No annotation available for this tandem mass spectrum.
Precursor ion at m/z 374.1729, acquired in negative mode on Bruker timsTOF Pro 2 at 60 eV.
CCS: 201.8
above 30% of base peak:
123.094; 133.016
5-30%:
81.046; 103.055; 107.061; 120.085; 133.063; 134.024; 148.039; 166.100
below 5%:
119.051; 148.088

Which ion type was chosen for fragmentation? [M-H]-. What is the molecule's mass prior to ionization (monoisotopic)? 375.1794. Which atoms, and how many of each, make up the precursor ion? C19H24N3O5-. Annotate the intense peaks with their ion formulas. 166.100 C8H12N3O-, 123.094 C7H11N2-, 103.055 C8H7-. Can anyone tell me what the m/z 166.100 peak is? C8H12N3O-. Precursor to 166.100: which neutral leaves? C11H12O4. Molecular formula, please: C19H25N3O5. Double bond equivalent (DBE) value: 9. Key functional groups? carboxylic acid, amide, methoxy, benzene ring, pyrazole. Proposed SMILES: COc1ccc(C(CC(=O)O)NC(=O)c2cc(C(C)(C)C)n[nH]2)cc1OC.
